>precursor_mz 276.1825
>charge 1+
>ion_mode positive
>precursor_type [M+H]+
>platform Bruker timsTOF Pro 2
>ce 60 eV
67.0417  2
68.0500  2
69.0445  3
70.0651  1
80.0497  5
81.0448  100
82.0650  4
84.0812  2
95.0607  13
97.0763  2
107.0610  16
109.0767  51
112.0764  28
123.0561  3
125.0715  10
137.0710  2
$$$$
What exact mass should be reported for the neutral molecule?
275.1746
Can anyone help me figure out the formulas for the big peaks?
112.0764 C6H10NO+, 109.0767 C6H9N2+, 81.0448 C4H5N2+
What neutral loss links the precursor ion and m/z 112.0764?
C8H12N4
Molecular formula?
C14H21N5O
Hydrogen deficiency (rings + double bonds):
7
Which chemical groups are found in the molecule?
tertiary amine; morpholine; imidazole; pyrazole
Any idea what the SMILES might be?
CCn1ccnc1CN1CCOC(Cn2cccn2)C1
